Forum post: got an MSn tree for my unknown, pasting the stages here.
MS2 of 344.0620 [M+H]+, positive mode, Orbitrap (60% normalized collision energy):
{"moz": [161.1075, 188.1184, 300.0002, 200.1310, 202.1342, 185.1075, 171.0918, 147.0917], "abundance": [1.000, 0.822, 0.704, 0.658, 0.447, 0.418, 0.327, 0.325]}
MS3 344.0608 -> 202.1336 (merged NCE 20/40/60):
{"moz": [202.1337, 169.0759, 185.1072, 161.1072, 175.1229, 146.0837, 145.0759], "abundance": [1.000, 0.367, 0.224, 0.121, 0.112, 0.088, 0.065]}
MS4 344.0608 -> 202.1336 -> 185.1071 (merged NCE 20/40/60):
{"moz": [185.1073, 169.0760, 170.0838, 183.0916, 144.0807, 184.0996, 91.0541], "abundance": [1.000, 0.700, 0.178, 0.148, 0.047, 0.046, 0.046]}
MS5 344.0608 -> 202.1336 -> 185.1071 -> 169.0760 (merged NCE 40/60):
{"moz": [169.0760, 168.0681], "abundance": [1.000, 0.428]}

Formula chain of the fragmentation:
C13H19IN3+ -(CH3I)-> C12H16N3+ -(H3N)-> C12H13N2+ -(CH4)-> C11H9N2+
What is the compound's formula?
C13H18IN3
Translate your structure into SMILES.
CCC(CC)c1cc(C)nc2c(I)c(C)nn12
